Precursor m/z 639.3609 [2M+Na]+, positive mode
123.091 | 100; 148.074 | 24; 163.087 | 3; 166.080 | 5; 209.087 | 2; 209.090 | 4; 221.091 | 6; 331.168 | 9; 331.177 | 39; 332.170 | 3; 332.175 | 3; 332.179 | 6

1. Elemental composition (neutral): C15H24N4O3
2. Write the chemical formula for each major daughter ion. 221.091 C9H14N2NaO3+, 148.074 C7H11NNaO+, 123.091 C7H11N2+
3. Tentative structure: CCc1nn(C)cc1CNC(=O)N1CC(C)CC(C(=O)O)C1
4. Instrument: Bruker timsTOF Pro 2
5. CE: 60 eV
6. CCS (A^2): 237.7
